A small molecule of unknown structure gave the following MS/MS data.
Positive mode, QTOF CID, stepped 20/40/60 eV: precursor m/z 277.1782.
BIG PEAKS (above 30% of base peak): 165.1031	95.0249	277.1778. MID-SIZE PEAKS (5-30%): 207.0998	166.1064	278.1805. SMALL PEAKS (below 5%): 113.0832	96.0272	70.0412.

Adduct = [M+H]+
Formula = C13H20N6O
Smiles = CCC(CC)n1ccc(C(=O)N(C)Cc2nnc[nH]2)n1
